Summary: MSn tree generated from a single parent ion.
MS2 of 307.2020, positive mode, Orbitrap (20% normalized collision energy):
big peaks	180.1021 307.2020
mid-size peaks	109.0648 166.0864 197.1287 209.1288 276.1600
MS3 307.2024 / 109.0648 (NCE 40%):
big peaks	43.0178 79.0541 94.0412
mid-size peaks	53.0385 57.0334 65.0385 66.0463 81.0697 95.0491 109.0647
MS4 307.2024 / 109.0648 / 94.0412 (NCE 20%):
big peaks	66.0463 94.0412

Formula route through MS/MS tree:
C17H27N2O3+, minus C10H18N2O2 gives C7H9O+, minus CH3 gives C6H6O+
Adduct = [M+H]+
Formula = C17H26N2O3
Smiles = CCc1ccc(C(=O)N2CCN(C)C3(CCOCC3)CC2)o1
